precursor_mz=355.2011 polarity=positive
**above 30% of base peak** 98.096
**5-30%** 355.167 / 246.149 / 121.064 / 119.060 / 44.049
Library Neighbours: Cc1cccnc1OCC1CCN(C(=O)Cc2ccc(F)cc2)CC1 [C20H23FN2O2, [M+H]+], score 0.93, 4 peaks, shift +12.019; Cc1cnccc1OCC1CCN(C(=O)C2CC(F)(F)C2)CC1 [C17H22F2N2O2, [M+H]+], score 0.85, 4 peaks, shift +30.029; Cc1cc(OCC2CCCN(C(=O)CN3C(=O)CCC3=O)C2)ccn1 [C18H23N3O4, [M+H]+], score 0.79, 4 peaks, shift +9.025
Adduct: [M+H]+
Neutral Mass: 354.1943
Formula: C21H26N2O3
Smiles: COc1ccccc1CC(=O)N1CCCC(COc2cccc(C)n2)C1
Instrument: Orbitrap ID-X
Collision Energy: NCE 30
